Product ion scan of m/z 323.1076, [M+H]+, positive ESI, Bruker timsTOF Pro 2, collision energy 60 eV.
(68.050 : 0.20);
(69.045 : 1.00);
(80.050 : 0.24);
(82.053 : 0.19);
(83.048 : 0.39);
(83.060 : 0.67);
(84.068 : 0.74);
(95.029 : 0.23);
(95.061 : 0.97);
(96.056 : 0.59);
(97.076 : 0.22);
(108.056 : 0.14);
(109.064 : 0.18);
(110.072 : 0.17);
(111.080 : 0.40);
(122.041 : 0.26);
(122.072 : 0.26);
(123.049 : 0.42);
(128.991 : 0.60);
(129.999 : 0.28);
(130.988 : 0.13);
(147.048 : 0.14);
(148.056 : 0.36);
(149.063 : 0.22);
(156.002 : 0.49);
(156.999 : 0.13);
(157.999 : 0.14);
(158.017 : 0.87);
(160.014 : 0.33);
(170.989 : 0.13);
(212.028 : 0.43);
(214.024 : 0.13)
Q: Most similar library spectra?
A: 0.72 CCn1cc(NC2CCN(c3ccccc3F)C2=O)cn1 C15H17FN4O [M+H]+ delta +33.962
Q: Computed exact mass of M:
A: 322.0997
Q: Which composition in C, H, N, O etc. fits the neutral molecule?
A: C15H16ClFN4O
Q: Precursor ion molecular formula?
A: C15H17ClFN4O+
Q: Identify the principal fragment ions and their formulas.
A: 212.028 C10H8ClFNO+, 158.017 C7H6ClFN+, 156.002 C7H4ClFN+, 128.991 C6H3ClF+, 96.056 C4H6N3+, 95.061 C5H7N2+, 83.060 C4H7N2+, 69.045 C3H5N2+
Q: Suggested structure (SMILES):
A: CCn1cc(NC2CCN(c3ccc(F)c(Cl)c3)C2=O)cn1
